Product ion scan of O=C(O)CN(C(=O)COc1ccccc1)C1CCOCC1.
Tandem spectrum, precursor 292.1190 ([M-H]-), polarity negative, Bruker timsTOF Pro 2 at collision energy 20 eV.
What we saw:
MINOR: 119.0509 [C8H7O-] / 154.0866 [C8H12NO2-]
INTERMEDIATE: 292.1190 [C15H18NO5-] / 198.0768 [C9H12NO4-] / 135.0451 [C8H7O2-] / 158.0821 [C7H12NO3-] / 147.0452 [C9H7O2-] / 248.1286 [C14H18NO3-] / 133.0296 [C8H5O2-]
DOMINANT: 93.0341 [C6H5O-]
Collision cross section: 172.3
